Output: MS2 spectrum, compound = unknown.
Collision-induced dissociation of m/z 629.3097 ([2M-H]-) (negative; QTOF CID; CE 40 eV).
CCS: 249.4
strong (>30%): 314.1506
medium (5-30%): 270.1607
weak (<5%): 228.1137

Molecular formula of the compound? C17H21N3O3. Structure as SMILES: CCCn1nc(C)c(C(=O)NCc2cccc(C(=O)O)c2)c1C. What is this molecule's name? 3-{[(3,5-dimethyl-1-propyl-1H-pyrazol-4-yl)formamido]methyl}benzoic acid.
